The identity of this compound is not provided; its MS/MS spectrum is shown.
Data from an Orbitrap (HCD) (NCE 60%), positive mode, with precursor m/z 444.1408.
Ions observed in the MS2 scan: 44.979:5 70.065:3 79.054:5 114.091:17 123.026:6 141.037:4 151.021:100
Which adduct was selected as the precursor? [M+H]+. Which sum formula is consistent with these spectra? C22H25N3O3S2. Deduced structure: COc1ccc2sc(N(CCN3CCOCC3)C(=O)c3ccc(SC)cc3)nc2c1.
